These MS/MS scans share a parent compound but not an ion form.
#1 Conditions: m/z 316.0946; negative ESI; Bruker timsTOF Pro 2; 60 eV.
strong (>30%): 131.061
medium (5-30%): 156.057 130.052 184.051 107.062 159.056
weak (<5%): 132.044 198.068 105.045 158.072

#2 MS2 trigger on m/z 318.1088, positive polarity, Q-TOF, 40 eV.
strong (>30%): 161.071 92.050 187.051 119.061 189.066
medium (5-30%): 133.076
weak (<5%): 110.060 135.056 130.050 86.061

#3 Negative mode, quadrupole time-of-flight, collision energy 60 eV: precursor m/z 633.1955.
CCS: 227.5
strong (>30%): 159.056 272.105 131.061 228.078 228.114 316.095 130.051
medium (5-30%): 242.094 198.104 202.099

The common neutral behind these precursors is 317.1019 from 316.0946 as [M-H]-, 317.1015 from 318.1088 as [M+H]+, 317.1014 from 633.1955 as [2M-H]-.
Q: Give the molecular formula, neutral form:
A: C15H15N3O5
Q: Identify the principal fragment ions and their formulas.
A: from the [2M-H]- precursor, 272.105 C14H14N3O3-, 228.114 C13H14N3O-, 228.078 C12H10N3O2-, 159.056 C9H7N2O-, 131.061 C8H7N2-
Q: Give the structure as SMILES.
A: Cc1ccn2c(=O)c(C(=O)N3CCOC(C(=O)O)C3)cnc2c1
Q: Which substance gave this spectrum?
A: 4-{8-methyl-4-oxo-4H-pyrido[1,2-a]pyrimidine-3-carbonyl}morpholine-2-carboxylic acid
